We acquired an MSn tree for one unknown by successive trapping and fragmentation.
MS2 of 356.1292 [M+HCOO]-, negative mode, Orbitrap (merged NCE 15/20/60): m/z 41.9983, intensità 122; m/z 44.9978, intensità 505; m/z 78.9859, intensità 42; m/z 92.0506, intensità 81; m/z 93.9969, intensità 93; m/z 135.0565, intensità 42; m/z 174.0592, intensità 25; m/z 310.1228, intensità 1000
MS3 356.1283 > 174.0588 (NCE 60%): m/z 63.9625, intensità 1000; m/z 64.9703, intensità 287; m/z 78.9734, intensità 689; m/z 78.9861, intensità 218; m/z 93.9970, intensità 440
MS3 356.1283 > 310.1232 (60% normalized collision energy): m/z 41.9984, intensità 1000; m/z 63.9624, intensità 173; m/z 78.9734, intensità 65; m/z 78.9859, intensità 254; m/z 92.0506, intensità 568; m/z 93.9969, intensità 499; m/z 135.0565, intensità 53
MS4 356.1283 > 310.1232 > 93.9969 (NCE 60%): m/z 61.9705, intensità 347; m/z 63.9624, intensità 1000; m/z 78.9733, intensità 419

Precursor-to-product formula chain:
C15H22N3O5S- -(C8H10N2O3)-> C7H12NO2S-
C15H22N3O5S- -(CH2O2)-> C14H20N3O3S- -(C13H16N2O)-> CH4NO2S-
Q: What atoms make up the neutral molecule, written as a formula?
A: C14H21N3O3S
Q: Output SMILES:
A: Cc1ncccc1C(=O)NCC1CCN(S(C)(=O)=O)CC1
